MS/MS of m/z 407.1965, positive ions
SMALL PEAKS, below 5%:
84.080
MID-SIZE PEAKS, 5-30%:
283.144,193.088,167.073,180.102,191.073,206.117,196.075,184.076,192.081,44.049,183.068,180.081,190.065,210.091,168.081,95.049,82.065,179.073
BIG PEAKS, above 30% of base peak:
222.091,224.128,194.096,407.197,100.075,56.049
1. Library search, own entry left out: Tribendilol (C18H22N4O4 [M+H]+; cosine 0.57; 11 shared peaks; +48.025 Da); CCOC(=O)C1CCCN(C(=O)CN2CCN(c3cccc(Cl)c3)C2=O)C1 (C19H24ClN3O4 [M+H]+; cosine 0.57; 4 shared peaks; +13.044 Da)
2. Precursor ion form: [M+H]+
3. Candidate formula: C24H26N2O4
4. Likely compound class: Indoles and derivatives / Carbazoles
5. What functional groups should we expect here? alcohol, methoxy, secondary amine, benzene ring, indole
6. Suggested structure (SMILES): COc1ccccc1OCCNCC(O)COc1cccc2[nH]c3ccccc3c12
7. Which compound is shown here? carvedilol
8. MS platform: Orbitrap ID-X, MSn scans merged into one pseudo-MS2
9. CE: merged NCE 20/30/40/60
